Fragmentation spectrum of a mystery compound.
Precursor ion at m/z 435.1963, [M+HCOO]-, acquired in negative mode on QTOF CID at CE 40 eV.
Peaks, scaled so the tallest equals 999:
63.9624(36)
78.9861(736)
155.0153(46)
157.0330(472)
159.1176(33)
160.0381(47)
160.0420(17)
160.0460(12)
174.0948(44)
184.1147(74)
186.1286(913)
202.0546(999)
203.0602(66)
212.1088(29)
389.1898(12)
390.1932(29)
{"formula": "C21H30N2O3S", "smiles": "Cc1cc(C)cc(C2=CCN(C(=O)NC3CCC(S(C)(=O)=O)CC3)CC2)c1"}
